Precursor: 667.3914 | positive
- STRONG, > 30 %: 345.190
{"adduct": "[2M+Na]+", "formula": "C16H26N4O3", "precursor_ion": "C32H52N8NaO6+", "fragments": "345.190 C16H26N4NaO3+", "instrument": "Bruker timsTOF Pro 2", "collision_energy": "20 eV", "ccs": "255.7"}
